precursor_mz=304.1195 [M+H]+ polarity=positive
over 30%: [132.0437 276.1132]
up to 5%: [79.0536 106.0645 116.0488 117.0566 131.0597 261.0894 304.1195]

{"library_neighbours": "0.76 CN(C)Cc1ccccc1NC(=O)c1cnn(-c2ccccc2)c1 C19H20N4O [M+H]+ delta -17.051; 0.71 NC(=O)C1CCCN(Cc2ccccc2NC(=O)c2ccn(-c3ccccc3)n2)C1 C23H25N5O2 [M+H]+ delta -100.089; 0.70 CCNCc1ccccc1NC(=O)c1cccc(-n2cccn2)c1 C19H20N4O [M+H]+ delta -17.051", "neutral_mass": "303.1120", "candidate_formulas": "C17H13N5O (+0.7 ppm), C9H14F5N5O (+1.2 ppm), C9H17N7O3S (+2.9 ppm), C8H19ClFN5O4 (+4.2 ppm); 18 CHNOPSFCl formulas within 5 ppm", "formula": "C17H13N5O", "fragments": "117.0566 C8H7N+, 79.0536 C6H7+", "groups": "benzene ring; pyridine", "name": "3-[1-(4-methylphenyl)-1H-tetraazol-5-yl]-4(1H)-quinolinone", "smiles": "Cc1ccc(-n2nnnc2-c2c[nH]c3ccccc3c2=O)cc1", "instrument": "Orbitrap ID-X", "collision_energy": "stepped or merged NCE 15/20/60"}
